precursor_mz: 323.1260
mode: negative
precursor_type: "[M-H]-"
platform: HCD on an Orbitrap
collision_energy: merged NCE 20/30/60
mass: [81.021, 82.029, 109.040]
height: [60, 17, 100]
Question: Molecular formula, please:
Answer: C16H16N6O2
Question: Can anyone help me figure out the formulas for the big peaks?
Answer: 109.040 C5H5N2O-
Question: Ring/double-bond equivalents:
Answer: 12
Question: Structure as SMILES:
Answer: Cn1cc(-c2cc(CNC(=O)Cn3ncccc3=O)ccn2)cn1
